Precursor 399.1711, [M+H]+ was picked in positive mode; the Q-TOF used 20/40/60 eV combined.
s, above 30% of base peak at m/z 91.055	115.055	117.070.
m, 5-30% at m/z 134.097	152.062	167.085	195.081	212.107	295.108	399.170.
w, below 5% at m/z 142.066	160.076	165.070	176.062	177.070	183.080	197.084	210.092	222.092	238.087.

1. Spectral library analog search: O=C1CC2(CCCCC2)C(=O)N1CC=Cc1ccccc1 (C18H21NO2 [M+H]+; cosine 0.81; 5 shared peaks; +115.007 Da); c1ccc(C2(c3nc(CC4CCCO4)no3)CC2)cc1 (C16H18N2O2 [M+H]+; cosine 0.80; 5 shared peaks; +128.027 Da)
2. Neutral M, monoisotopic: 398.1630
3. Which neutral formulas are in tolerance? C18H27F4O3P (+1.1 ppm), C25H22N2O3 (+2.0 ppm), C16H32FN2O2PS2 (+2.9 ppm), C14H22N8O6 (-6.0 ppm), C18H33ClFO2PS (+6.7 ppm); 116 CHNOPSFCl formulas within 10 ppm
4. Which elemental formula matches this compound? C25H22N2O3
5. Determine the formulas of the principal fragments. 117.070 C9H9+, 115.055 C9H7+, 91.055 C7H7+
6. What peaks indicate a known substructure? 91.055 = benzyl/tropylium
7. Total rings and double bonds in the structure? 16
8. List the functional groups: amide, benzene ring
9. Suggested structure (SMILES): C1COc2ccc(-c3cccc(NC(=O)C(=O)NCC4Cc5ccccc54)c3)cc21
10. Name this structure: N-({bicyclo[4.2.0]octa-1,3,5-trien-7-yl}methyl)-N'-[3-(2,3-dihydro-1-benzofuran-5-yl)phenyl]ethanediamide
